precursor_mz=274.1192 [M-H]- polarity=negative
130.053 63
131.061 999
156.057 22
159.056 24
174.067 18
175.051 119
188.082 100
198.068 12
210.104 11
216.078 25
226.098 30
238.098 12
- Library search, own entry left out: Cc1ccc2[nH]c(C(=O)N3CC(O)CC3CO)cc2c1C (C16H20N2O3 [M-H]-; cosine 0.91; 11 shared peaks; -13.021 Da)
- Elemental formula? C14H17N3O3
- Parent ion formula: C14H16N3O3-
- Exercise: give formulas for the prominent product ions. 226.098 C13H12N3O-; 188.082 C10H10N3O-; 131.061 C8H7N2-; 130.053 C8H6N2-
- Tentative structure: C1C(O)CN(C(=O)c2cc(C)cc3c[nH]nc23)C1CO
- Instrument: Bruker timsTOF Pro 2
- Which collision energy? 40 eV
- Collision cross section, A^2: 163.4
